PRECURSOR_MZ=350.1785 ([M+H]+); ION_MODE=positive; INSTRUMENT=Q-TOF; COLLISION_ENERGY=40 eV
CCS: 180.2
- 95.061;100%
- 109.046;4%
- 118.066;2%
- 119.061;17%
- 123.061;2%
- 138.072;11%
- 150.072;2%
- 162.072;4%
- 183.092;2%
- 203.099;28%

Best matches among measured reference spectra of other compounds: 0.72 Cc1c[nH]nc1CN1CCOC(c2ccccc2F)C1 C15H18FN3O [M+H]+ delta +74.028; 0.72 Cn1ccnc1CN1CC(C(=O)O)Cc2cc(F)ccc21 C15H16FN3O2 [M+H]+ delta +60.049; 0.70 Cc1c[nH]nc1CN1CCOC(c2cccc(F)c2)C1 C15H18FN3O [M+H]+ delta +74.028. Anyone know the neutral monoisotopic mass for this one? 349.1703. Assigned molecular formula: C20H20FN5. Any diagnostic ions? 109.046 = fluorobenzyl. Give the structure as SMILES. c1(C)n[nH]cc1CNC(Cn1cnc2ccccc21)c1ccc(F)cc1. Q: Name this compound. [2-(1H-1,3-benzodiazol-1-yl)-1-(4-fluorophenyl)ethyl][(3-methyl-1H-pyrazol-4-yl)methyl]amine.
